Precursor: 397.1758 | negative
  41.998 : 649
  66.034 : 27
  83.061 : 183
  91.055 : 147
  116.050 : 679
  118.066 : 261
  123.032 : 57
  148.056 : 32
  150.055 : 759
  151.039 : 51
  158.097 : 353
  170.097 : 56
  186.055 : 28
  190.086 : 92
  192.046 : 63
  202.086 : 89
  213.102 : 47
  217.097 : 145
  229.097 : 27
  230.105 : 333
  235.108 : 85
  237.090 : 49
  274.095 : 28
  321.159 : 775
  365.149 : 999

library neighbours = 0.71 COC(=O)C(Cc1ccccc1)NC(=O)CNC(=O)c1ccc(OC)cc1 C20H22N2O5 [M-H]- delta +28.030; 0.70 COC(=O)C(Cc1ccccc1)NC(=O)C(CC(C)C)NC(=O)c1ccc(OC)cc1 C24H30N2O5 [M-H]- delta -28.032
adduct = [M-H]-
candidate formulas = C16H35N2O3PS2 (+1.0 ppm), C22H26N2O5 (-2.8 ppm), C18H22N8O3 (+4.0 ppm); 51 CHNOPSFCl formulas within 5 ppm
formula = C22H26N2O5
fragments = 365.149 C21H21N2O4-; 321.159 C20H21N2O2-; 158.097 C11H12N-; 150.055 C8H8NO2-; 118.066 C8H8N-; 116.050 C8H6N-; 83.061 C4H7N2-; 41.998 CNO-
rdbe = 11
smiles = C(CNC(=O)c1cccc(OC)c1)CC(=O)NC(Cc1ccccc1)C(=O)OC
instrument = Orbitrap ID-X, MSn scans merged into one pseudo-MS2
collision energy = NCE 15/20/40/60 merged
